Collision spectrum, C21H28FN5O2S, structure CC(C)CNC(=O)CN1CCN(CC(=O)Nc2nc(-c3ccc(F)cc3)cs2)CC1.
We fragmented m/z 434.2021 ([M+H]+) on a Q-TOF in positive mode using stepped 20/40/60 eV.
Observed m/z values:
- BIG PEAKS [over 30%]: 212.1767 [C11H22N3O+] 434.2044 [C21H29FN5O2S+]
- MID-SIZE PEAKS [5 to 30%]: 97.0769 [C5H9N2+] 98.0847 [C5H10N2+] 111.0926 [C6H11N2+]
- SMALL PEAKS [up to 5%]: 83.0618 [C4H7N2+] 138.0920 139.0884 195.0398 [C9H8FN2S+] 333.1195 [C16H18FN4OS+]
CCS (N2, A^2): 204.6
